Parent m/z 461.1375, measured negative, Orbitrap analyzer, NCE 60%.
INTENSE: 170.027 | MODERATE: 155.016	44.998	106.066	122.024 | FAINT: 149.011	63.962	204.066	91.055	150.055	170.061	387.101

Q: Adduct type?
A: [M+HCOO]-
Q: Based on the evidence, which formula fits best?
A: C21H24N2O5S
Q: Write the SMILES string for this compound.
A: Cc1ccc(S(=O)(=O)N2CCC(C(=O)Nc3ccc4c(c3)OCCO4)CC2)cc1
